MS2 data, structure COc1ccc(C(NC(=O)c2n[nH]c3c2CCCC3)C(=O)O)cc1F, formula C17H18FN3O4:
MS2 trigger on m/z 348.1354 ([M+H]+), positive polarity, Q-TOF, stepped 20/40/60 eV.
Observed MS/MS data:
**INTENSE** 183.046 [C9H8FO3+], 149.072, 127.056 [C7H8FO+]
**MODERATE** 155.051 [C8H8FO2+], 112.033
**FAINT** 302.131 [C16H17FN3O2+], 95.030 [C6H4F+], 77.040
